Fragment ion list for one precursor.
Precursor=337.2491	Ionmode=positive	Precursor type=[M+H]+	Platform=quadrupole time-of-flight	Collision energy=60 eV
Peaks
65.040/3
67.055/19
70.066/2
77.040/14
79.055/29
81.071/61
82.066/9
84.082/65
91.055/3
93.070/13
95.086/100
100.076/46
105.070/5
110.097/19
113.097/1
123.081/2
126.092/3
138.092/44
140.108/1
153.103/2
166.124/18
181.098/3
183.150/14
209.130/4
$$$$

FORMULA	C19H32N2O3
SMILES	COC1CCCC(CC(=O)N2CCC(N3CCCCC3=O)CC2)C1
